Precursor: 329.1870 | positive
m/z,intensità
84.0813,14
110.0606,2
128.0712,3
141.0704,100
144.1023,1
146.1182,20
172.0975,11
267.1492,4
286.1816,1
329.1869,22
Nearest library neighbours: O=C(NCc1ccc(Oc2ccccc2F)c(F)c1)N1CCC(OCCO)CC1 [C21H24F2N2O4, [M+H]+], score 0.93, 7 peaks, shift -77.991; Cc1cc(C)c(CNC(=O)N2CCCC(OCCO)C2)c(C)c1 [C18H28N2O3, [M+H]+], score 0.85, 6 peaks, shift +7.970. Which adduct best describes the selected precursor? [M+H]+. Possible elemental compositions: C9H25FN8O2S (-2.4 ppm), C19H24N2O3 (+3.1 ppm), C14H24F4N2O2 (+7.1 ppm); 38 CHNOPSFCl formulas within 10 ppm. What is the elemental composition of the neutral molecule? C19H24N2O3. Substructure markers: 84.0813 = tetrahydropyridinium (piperidine type). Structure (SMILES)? O=C(NCc1cccc2ccccc12)N1CCCC(OCCO)C1. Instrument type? Bruker timsTOF Pro 2. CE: 20 eV. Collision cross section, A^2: 174.6.
